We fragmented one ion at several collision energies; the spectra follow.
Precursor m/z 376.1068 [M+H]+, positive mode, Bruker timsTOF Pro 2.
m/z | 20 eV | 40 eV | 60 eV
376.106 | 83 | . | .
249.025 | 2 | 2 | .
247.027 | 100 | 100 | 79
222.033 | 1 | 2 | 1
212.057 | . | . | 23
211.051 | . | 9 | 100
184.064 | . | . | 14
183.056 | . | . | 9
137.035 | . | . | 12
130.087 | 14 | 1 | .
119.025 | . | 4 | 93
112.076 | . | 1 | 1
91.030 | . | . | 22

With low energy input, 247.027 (C12H8ClN2O2+) is the prominent product ion; with high energy input, 211.051 (C12H7N2O2+) is.
Fragments	247.027 C12H8ClN2O2+; 211.051 C12H7N2O2+; 137.035 C6H5N2O2+; 130.087 C6H12NO2+; 119.025 C6H3N2O+; 91.030 C5H3N2+
Formula	C18H18ClN3O4
Smiles	O=C(O)C1CCN(C(=O)Nc2ccnc(Oc3ccccc3Cl)c2)CC1
Name	1-{[2-(2-chlorophenoxy)pyridin-4-yl]carbamoyl}piperidine-4-carboxylic acid
